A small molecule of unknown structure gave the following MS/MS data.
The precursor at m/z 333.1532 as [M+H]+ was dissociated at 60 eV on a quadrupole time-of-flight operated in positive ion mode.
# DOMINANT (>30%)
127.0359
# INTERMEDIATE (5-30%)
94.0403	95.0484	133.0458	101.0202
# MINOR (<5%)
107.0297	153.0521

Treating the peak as [M+H]+ leaves a neutral of 333.1532 - 1.0073 = 332.1459 Da.
49 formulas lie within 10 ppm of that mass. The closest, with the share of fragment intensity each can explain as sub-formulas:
C14H19F3N4O2 -0.3 ppm, 100%
C12H16N10O2 +0.5 ppm, 97%
C15H23F2N2O2P -1.8 ppm, 100%
C17H18F2N4O +3.2 ppm, 100%
C14H22F2N4OS -7.0 ppm, 100%
Spectrum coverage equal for C17H18F2N4O and C14H19F3N4O2. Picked C17H18F2N4O, +3.2 ppm, RDBE 10.
Diagnostic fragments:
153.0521 C9H7F2+, loss of C8H12N4O
127.0359 C7H5F2+, loss of C10H14N4O
107.0297 C7H4F+, loss of C10H15FN4O
94.0403 C4H4N3+, loss of C13H15F2NO
Give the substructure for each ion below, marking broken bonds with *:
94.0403 *c1nccnc1N
What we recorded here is 3-amino-N-{[1-(2,6-difluorophenyl)cyclopentyl]methyl}pyrazine-2-carboxamide, with formula C17H18F2N4O and SMILES Nc1nccnc1C(=O)NCC1(c2c(F)cccc2F)CCCC1.
